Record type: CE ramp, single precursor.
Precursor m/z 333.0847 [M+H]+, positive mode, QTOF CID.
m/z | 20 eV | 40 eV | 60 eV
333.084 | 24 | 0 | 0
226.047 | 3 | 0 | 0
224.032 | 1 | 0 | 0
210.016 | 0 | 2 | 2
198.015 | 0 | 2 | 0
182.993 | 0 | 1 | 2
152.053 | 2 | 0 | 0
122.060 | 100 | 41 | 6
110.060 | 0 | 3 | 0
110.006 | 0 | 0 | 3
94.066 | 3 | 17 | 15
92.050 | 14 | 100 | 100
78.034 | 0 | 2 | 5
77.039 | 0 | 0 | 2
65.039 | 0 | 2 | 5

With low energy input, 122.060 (C7H8NO+) is the prominent product ion; with high energy input, 92.050 (C6H6N+) is.
{"fragments": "122.060 C7H8NO+; 94.066 C6H8N+; 92.050 C6H6N+", "formula": "C15H16N4OS2", "smiles": "CCn1c(SCc2cccnc2OC)nnc1-c1cccs1"}
